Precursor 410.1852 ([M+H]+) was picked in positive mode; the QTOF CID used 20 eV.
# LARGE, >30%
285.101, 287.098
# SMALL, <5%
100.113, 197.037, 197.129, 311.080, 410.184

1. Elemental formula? C20H28ClN3O4
2. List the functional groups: amide, urea, benzene ring, aryl chloride
3. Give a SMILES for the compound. O=C(CCNC(=O)NC1CCCCC1)NCCc1cc(Cl)c2c(c1)OCCO2
